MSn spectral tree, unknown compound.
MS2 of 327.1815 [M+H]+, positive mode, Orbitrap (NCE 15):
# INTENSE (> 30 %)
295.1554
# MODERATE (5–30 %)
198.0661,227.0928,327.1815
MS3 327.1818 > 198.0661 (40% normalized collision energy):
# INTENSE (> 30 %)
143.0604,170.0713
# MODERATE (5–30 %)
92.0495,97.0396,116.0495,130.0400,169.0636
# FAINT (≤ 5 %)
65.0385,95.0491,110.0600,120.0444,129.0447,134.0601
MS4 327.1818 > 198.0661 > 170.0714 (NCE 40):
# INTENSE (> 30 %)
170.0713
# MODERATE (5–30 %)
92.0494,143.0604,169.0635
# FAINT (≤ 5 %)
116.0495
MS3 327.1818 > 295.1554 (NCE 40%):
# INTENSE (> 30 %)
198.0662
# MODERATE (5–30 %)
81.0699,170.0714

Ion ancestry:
C18H23N4O2+ -(C7H15NO)-> C11H8N3O+ -(CO)-> C10H8N3+
C18H23N4O2+ -(CH4O)-> C17H19N4O+
- Best-fit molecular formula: C18H22N4O2
- Connectivity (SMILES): COC1(C)CCN(C(=O)c2cccc(Nc3cnccn3)c2)CC1
